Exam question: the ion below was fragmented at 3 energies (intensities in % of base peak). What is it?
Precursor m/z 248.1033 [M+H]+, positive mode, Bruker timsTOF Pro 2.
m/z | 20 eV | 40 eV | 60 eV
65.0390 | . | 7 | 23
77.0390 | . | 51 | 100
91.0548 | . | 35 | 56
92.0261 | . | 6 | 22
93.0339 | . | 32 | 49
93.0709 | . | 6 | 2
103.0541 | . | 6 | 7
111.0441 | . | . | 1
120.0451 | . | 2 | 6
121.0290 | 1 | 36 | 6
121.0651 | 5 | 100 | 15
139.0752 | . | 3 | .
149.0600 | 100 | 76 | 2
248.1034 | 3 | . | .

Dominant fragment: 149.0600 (C9H9O2+) at low energy, 77.0390 (C6H5+) at high energy.
Question: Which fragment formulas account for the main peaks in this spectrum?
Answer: 149.0600 C9H9O2+, 121.0651 C8H9O+, 121.0290 C7H5O2+, 93.0339 C6H5O+, 91.0548 C7H7+, 77.0390 C6H5+, 65.0390 C5H5+
Question: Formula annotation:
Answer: C12H13N3O3
Question: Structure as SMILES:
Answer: CCOc1cccc(C(=O)Nc2nonc2C)c1
